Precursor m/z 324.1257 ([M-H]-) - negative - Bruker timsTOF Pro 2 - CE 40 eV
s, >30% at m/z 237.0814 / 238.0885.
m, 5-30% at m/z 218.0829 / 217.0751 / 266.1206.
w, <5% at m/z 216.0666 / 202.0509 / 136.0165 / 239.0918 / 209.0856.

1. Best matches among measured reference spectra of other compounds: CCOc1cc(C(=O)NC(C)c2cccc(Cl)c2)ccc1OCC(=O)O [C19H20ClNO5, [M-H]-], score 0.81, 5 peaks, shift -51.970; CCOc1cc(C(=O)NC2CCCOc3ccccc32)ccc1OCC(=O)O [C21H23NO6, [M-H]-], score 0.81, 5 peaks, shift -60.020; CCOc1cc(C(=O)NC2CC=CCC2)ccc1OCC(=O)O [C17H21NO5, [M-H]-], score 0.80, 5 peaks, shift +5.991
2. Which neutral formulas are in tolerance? C16H20FNO5 (+1.3 ppm), C10H21FN5O4P (+4.5 ppm), C14H28ClNOS2 (+8.9 ppm); 43 CHNOPSFCl formulas within 10 ppm
3. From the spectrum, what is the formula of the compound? C16H20FNO5
4. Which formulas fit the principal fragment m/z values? 266.1206 C14H17FNO3-, 237.0814 C12H12FNO3-
5. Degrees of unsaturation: 7
6. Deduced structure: CCOc1cc(C(=O)N2CC(C)C(F)C2)ccc1OCC(=O)O
